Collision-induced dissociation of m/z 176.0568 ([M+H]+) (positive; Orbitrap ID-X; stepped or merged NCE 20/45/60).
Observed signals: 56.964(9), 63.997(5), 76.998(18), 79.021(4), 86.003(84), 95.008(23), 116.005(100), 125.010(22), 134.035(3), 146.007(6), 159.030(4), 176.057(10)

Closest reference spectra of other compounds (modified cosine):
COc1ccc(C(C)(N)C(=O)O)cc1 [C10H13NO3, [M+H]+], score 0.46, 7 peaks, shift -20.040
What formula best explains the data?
C7H5N5O
Determine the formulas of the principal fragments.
159.030 C7H3N4O+, 134.035 C6H4N3O+
What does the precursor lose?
H3N (ammonia) to 159.030
RDBE:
8
Q: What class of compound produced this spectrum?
Organoheterocyclic compounds / Pyrrolopyrimidines
Which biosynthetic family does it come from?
Alkaloids > Pseudoalkaloids > pteridine alkaloids
Tentative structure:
N#Cc1c[nH]c2[nH]c(N)nc(=O)c12
Compound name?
2-AMINO-4-OXO-4,7-DIHYDRO-3H-PYRROLO[2,3-D]PYRIMIDINE-5-CARBONITRILE
Reported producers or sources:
Streptomyces qinglanensis, Escherichia coli
